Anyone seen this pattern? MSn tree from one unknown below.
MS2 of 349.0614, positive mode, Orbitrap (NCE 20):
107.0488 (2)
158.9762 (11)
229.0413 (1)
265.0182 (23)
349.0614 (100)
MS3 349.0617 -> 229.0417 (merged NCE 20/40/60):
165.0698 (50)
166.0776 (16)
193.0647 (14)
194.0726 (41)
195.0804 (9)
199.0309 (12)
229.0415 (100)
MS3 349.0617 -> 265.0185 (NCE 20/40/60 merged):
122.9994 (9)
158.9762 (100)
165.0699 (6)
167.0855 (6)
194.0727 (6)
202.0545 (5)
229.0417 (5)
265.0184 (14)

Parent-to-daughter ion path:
C16H15Cl2N4O+ -(C2H5ClN4)-> C14H10ClO+
C16H15Cl2N4O+ -(C2H4N4)-> C14H11Cl2O+
Adduct: [M+H]+
Formula: C16H14Cl2N4O
Smiles: Clc1ccc(COc2cccc(CNc3ncn[nH]3)c2)c(Cl)c1
Name: N-{3-[(2,4-dichlorobenzyl)oxy]benzyl}-1H-1,2,4-triazol-3-amine
